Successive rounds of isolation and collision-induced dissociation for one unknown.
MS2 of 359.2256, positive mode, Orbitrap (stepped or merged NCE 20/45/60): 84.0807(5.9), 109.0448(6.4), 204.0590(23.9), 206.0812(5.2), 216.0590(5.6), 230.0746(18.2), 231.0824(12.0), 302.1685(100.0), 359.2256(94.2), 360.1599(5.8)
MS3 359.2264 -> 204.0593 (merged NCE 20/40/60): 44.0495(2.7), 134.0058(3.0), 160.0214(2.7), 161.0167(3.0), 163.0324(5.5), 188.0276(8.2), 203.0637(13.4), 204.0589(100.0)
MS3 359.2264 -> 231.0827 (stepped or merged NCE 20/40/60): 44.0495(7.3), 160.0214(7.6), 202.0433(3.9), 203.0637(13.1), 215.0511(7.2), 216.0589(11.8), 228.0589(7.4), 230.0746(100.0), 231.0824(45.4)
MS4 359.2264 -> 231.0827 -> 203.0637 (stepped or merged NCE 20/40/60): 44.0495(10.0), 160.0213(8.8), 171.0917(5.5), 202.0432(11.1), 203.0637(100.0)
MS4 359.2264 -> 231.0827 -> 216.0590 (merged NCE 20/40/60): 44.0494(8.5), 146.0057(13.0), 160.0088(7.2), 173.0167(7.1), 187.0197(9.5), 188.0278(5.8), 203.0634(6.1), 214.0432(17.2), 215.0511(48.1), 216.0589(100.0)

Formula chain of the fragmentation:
C20H31N4S+ -(C10H21N)-> C10H10N3S+
C20H31N4S+ -(C8H18N)-> C12H13N3S+ -(CH2N)-> C11H11N2S+
C20H31N4S+ -(C8H18N)-> C12H13N3S+ -(CH3)-> C11H10N3S+
Adduct	[M+H]+
Formula	C20H30N4S
Smiles	CC(C)(CC)C1CCc2sc3ncnc(N4CCN(C)CC4)c3c2C1
